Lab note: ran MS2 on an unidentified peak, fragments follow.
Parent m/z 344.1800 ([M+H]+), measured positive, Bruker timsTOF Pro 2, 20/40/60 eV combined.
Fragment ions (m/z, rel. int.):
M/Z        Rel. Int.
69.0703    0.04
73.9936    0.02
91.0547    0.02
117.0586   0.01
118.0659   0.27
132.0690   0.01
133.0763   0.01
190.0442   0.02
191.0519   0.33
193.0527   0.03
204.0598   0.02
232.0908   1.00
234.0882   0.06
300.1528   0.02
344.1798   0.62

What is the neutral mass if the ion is [M+H]+? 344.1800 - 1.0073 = 343.1727 Da.
Taking C19H25N3OS from the 42 candidates at 10 ppm (+2.6 ppm error, RDBE 9).
Fragments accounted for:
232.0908 C12H14N3S+, loss of C7H12O
69.0703 C5H9+, loss of C14H17N3OS
Proposed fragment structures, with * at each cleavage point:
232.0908 *Sc1nnc(-c2cccc(C)c2)n1CC=C
What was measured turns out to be C=CCn1c(SC2CC(C)OC(C)C2)nnc1-c1cccc(C)c1, i.e. C19H25N3OS.
